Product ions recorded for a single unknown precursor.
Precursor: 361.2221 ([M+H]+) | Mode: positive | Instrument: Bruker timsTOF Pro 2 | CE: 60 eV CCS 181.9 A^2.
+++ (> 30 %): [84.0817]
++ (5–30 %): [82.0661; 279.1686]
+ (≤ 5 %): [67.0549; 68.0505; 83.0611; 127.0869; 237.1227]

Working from [M+H]+: M = 361.2221 - 1.0073 = 360.2148 Da.
Neutral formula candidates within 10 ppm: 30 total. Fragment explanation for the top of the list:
C17H27F3N4O +3.1 ppm, 100%
C19H28N4O3 -3.7 ppm, 100%
C15H24N10O +3.8 ppm, 100%
C19H28N4O3 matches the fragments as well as C17H27F3N4O; still, the formula is C17H27F3N4O (+3.1 ppm, RDBE 5).
Diagnostic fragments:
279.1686 C13H22F3N2O+, loss of C4H6N2
127.0869 C6H11N2O+, loss of C11H17F3N2
84.0817 C5H10N+, loss of C12H18F3N3O
82.0661 C5H8N+, loss of C12H20F3N3O
Correct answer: Cc1nccn1CC1CCCN1C(=O)NC(CC(C)(C)C)C(F)(F)F with formula C17H27F3N4O
